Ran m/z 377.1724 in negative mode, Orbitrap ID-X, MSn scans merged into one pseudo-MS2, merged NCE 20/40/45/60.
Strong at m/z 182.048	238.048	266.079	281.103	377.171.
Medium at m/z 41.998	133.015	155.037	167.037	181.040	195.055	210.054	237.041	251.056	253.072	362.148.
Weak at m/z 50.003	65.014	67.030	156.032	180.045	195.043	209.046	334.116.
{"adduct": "[M-H]-", "candidate_formulas": "C11H28ClFN6O5 (+0.8 ppm), C20H22N6O2 (-2.0 ppm), C12H29ClF2N6OS (+4.4 ppm); 42 CHNOPSFCl formulas within 5 ppm", "formula": "C20H22N6O2", "diagnostic_ions": "41.998 = cyanate", "smiles": "CCn1nccc1C(=O)Nc1cc(-c2cc3c(OC)cccc3n2CC)[nH]n1", "name": "1-ethyl-N-[3-(1-ethyl-4-methoxy-1H-indol-2-yl)-1H-pyrazol-5-yl]-1H-pyrazole-5-carboxamide"}
